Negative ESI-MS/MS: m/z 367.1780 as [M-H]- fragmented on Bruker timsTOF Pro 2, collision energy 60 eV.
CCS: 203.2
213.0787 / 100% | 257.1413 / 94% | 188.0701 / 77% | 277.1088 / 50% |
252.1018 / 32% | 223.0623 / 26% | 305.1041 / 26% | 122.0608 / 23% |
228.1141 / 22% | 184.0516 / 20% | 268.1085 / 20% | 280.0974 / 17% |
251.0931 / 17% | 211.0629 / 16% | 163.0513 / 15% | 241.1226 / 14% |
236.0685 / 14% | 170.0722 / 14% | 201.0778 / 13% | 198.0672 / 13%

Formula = C20H24N4O3
Smiles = NC(=O)c1ccc(NC(=O)c2coc(CC3CC3)n2)cc1N1CCCCC1
